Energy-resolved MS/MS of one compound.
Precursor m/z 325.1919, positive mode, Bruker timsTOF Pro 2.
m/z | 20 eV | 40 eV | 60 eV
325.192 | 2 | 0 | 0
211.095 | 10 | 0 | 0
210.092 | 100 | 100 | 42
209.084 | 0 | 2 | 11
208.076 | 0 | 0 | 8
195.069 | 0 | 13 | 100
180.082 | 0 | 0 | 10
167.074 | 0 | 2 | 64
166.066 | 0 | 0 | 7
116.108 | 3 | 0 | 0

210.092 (C14H12NO+) is most intense at low collision energy but is overtaken by 195.069 (C13H9NO+) at high collision energy.
adduct: [M+H]+
fragments: 210.092 C14H12NO+, 209.084 C14H11NO+, 195.069 C13H9NO+, 167.074 C12H9N+
formula: C20H24N2O2
smiles: COC1CCCN(C(=O)c2ccccc2Nc2ccc(C)cc2)C1
